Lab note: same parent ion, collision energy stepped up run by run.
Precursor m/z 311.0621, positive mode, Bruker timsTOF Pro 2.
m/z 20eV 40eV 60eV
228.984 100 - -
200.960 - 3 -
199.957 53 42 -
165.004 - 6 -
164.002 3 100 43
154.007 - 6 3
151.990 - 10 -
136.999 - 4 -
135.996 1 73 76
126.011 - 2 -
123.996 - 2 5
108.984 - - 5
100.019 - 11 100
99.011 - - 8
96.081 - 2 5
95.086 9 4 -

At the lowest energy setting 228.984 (C8H6ClN2O2S+) is the base peak; at the highest, 100.019 (C7H2N+) is.
Adduct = [M+H]+
Formula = C14H15ClN2O2S
Smiles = CC1=C(C)CN(S(=O)(=O)c2ccc(C#N)cc2Cl)CC1
